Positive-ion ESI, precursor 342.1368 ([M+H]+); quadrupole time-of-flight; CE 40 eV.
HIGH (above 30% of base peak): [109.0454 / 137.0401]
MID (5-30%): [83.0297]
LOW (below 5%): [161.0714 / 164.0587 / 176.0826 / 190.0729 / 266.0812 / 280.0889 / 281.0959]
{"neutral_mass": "341.1288", "precursor_ion": "C17H17FN5O2+", "fragments": "190.0729 C8H8N5O+; 137.0401 C8H6FO+; 109.0454 C7H6F+", "diagnostic_ions": "109.0454 = fluorobenzyl", "formula": "C17H16FN5O2", "rdbe": "12", "groups": "amide, methoxy, benzene ring, aryl fluoride", "smiles": "COc1ccc(NC(=O)c2cc(F)ccc2C)cc1-n1nnnc1C"}
